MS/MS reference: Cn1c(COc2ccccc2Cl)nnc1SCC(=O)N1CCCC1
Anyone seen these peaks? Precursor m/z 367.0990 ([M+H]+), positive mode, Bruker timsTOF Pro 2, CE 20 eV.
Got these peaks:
m/e, I(rel)
169.031, 87
240.104, 53
296.026, 999
367.100, 225
CCS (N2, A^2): 186.7
